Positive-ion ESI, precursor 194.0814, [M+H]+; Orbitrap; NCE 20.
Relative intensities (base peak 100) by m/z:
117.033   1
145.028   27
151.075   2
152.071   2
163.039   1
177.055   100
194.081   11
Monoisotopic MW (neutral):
193.0739
Composition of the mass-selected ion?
C10H12NO3+
Top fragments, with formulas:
177.055 C10H9O3+; 145.028 C9H5O2+
The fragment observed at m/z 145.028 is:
C9H5O2+
NEUTRAL_LOSSES:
H3N (ammonia) to 177.055
Diagnostic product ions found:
177.055 = feruloyl acylium
Molecular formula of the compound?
C10H11NO3
Calculate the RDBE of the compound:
6
What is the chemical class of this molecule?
Cinnamic acids and derivatives / Hydroxycinnamic acids and derivatives
Functional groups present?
amide, phenol, methoxy, benzene ring
What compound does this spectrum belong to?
Ferulamide
Canonical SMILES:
COc1cc(C=CC(N)=O)ccc1O
